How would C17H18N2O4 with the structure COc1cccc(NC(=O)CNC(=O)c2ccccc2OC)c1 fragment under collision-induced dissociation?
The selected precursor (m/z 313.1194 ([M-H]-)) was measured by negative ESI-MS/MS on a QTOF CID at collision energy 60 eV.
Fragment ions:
Dominant (>30%) | 107.0382 [C6H5NO-]
Intermediate (5-30%) | 134.0243 [C7H4NO2-],122.0615 [C7H8NO-],119.0503 [C8H7O-]
